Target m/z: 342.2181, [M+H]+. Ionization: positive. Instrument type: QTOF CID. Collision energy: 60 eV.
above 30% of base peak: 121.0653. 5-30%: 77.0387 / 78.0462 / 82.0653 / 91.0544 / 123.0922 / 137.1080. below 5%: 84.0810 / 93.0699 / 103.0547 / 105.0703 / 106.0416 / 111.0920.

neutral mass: 341.2103
precursor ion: C20H28N3O2+
fragments: 123.0922 C7H11N2+, 121.0653 C8H9O+, 91.0544 C7H7+, 78.0462 C6H6+, 77.0387 C6H5+
diagnostic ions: 121.0653 = methoxybenzyl, 91.0544 = benzyl/tropylium, 77.0387 = phenyl
formula: C20H27N3O2
rdbe: 9
groups: amide, methoxy, benzene ring, pyrazole
name: N-cyclopropyl-N-[(4-methoxyphenyl)methyl]-3-(1,3,5-trimethyl-1H-pyrazol-4-yl)propanamide
smiles: COc1ccc(CN(C(=O)CCc2c(C)nn(C)c2C)C2CC2)cc1
